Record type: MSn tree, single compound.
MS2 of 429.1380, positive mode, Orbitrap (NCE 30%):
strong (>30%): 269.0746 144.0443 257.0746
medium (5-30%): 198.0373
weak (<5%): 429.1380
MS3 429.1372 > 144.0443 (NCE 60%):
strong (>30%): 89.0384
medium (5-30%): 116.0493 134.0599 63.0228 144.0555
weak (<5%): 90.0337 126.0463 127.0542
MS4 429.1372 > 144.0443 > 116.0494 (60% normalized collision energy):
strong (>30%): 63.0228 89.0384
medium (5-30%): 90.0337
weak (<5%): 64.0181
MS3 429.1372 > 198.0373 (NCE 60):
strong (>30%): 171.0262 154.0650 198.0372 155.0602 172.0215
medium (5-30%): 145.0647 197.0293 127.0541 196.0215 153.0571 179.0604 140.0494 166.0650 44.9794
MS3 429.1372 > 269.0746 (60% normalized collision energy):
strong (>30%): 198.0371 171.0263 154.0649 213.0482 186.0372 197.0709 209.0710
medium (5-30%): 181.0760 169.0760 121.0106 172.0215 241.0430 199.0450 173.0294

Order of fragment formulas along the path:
C24H21N4O2S+ -(C15H15N3OS)-> C9H6NO+ -(CO)-> C8H6N+
C24H21N4O2S+ -(C12H13N3O2)-> C12H8NS+
C24H21N4O2S+ -(C9H8N2O)-> C15H13N2OS+
Which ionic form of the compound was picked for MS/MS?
[M+H]+
Which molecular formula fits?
C24H20N4O2S
Any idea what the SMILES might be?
CCN1C(=O)c2cccnc2Sc2cc(CNC(=O)c3cccc4[nH]ccc34)ccc21
Which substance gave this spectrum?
N-[(6-ETHYL-5-OXO-5,6-DIHYDROPYRIDO[2,3-B][1,5]BENZOTHIAZEPIN-9-YL)METHYL]-1H-INDOLE-4-CARBOXAMIDE
